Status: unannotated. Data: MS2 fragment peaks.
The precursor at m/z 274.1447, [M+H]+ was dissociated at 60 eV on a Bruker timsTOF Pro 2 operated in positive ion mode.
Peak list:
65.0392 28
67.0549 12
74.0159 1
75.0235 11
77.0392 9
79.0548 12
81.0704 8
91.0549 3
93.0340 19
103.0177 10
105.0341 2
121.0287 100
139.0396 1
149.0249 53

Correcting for [M+H]+, the parent compound comes out at 274.1447 - 1.0073 = 273.1374 Da.
A 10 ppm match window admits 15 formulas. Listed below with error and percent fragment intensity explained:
C9H19N7OS +0.9 ppm, 96%
C16H19NO3 +3.4 ppm, 100%
C10H20N5O2P +7.2 ppm, 77%
C9H16FN7O2 +9.1 ppm, 77%
C11H17F2N5O -9.9 ppm, 76%
Since C16H19NO3 explains more fragment intensity than any rival, it was chosen (+3.4 ppm, RDBE 8).
So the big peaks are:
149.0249 C8H5O3+, loss of C8H15N
121.0287 C7H5O2+, loss of C9H15NO
93.0340 C6H5O+, loss of C10H15NO2
79.0548 C6H7+, loss of C10H13NO3
65.0392 C5H5+, loss of C11H15NO3
Record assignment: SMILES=O=C(O)c1cccc(C(=O)N2CCCC3CCCC32)c1; formula=C16H19NO3
